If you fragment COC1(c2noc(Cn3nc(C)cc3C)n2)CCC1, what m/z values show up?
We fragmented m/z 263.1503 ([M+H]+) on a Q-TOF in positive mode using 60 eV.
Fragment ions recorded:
abundant [over 30%]	85.065 [C5H9O+]	109.076 [C6H9N2+]
less abundant [5 to 30%]	68.050	79.054	80.050 [C5H6N+]	82.066	92.050 [C6H6N+]
low abundance [up to 5%]	77.039	81.069	97.077 [C5H9N2+]	98.059	108.069 [C6H8N2+]
Ion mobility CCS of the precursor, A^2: 162.1
